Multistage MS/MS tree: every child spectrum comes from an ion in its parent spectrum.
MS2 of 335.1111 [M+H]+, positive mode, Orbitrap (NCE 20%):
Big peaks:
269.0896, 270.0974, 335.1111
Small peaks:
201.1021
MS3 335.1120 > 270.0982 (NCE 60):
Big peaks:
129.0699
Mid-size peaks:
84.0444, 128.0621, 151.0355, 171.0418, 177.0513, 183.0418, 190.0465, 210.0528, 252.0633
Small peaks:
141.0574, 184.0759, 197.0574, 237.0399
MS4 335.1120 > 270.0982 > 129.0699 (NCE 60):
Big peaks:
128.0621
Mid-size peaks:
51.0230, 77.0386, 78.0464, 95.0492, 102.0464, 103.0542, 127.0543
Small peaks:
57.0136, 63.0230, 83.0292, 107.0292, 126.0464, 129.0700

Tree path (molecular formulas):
C16H14F3N4O+ -(C3HN2)-> C13H13F3N2O+
1. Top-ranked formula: C16H13F3N4O
2. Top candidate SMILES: Cc1nn(C)c2c1C(c1ccc(C(F)(F)F)cc1)C(C#N)=C(N)O2
3. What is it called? BQU57
